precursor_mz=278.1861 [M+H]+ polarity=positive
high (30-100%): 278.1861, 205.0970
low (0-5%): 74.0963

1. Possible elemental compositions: C15H23N3O2 (-0.7 ppm), C10H24ClN7 (+2.4 ppm), C8H23N9S (-3.2 ppm), C8H20FN9O (+4.8 ppm), C12H24FN3O3 (-4.9 ppm)
2. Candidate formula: C15H23N3O2
3. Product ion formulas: 205.0970 C11H13N2O2+
4. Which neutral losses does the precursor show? C4H11N (diethylamine) to 205.0970
5. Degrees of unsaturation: 6
6. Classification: Benzoic acids and derivatives
7. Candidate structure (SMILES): CCN(CC)CCNC(=O)c1ccc(NC(C)=O)cc1
8. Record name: N-Acetylprocainamide
9. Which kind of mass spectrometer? Orbitrap ID-X
10. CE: 15% (normalized)
